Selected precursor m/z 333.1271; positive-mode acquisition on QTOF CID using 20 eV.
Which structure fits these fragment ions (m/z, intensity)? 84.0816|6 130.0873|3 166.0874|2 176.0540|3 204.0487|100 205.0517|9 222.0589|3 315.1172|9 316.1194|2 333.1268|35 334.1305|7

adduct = [M+H]+
formula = C17H20N2O3S
smiles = O=C(O)C1CCCCN1C(=O)CCCc1nc2ccccc2s1
